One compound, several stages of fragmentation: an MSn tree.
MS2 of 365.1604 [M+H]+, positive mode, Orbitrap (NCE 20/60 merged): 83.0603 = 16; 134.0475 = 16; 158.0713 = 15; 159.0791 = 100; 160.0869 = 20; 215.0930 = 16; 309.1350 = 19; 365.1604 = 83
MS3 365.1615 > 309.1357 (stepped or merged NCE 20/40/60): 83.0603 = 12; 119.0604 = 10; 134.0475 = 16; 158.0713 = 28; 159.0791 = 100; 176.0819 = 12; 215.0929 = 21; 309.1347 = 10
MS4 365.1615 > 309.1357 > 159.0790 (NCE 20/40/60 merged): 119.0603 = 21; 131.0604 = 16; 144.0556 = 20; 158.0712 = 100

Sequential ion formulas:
C20H21N4O3+ -(C3H4O)-> C17H17N4O2+ -(C8H8NO2)-> C9H9N3+
1. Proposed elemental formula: C20H20N4O3
2. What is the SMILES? Cc1nccn1-c1ccnc(C(=O)NCCc2ccc3c(c2)OCCO3)c1
